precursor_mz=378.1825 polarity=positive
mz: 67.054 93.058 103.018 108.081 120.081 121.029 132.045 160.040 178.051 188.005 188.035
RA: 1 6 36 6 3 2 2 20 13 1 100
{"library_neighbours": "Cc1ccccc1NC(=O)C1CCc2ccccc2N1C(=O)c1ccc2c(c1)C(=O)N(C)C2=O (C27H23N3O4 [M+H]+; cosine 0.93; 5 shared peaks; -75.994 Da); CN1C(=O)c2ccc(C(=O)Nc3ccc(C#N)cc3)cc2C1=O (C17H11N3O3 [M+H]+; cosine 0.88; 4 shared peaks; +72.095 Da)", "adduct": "[M+H]+", "formula": "C22H23N3O3", "smiles": "CN1C(=O)c2ccc(C(=O)N3CCC(N(C)c4ccccc4)CC3)cc2C1=O", "instrument": "Orbitrap ID-X", "collision_energy": "60% (normalized)"}
